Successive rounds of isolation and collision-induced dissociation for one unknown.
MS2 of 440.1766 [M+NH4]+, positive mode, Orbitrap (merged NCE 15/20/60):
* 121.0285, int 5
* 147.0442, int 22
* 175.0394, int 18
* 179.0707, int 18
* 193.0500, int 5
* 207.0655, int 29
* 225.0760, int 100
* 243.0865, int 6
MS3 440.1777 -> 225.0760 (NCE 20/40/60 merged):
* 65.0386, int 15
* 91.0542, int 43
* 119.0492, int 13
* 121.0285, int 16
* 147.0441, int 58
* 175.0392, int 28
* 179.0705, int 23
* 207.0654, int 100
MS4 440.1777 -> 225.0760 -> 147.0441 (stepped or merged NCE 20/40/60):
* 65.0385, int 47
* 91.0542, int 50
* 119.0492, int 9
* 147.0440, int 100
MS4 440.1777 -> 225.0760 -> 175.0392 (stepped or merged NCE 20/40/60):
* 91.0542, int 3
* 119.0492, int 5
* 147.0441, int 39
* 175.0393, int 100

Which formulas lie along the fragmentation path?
C17H30NO12+ -(C6H17NO7)-> C11H13O5+ -(C2H6O3)-> C9H7O2+
C17H30NO12+ -(C6H17NO7)-> C11H13O5+ -(CH6O2)-> C10H7O3+
Question: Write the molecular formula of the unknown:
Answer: C17H26O12
Question: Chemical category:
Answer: Lipids and lipid-like molecules > Prenol lipids > Terpene glycosides
Question: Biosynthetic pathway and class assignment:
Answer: Terpenoids / Monoterpenoids
Question: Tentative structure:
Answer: C1C(O)C(C)(O)C2C(OC3OC(CO)C(O)C(O)C3O)OC=C(C(=O)OC)C12O
Question: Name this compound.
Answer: Lamiide
Question: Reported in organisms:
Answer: Phyla dulcis, Phlomis linearis, Phlomis aurea, Penstemon strictus and 16 more
